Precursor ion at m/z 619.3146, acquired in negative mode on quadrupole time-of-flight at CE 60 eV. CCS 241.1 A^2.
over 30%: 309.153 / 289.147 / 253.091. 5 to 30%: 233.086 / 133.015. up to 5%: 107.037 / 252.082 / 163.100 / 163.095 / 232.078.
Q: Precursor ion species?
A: [2M-H]-
Q: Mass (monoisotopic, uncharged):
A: 310.1605
Q: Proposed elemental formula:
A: C15H20F2N4O
Q: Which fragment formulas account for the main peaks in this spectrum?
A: 309.153 C15H19F2N4O-, 289.147 C15H18FN4O-, 253.091 C11H11F2N4O-
Q: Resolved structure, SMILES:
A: CC(C)(C)n1cc(C#N)c(NC(=O)C2CCC(F)(F)CC2)n1
